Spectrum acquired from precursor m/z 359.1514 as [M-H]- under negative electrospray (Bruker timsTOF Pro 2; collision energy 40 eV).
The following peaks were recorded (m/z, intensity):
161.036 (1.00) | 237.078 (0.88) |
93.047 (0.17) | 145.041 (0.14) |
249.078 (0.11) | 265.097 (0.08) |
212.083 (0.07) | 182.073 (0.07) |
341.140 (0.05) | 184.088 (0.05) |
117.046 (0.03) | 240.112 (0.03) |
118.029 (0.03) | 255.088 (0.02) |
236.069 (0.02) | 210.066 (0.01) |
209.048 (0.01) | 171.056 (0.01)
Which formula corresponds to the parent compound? C21H20N4O2. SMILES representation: Cc1cnc(C(=O)Nc2ccccc2C(=O)NCCc2ccccc2)cn1.
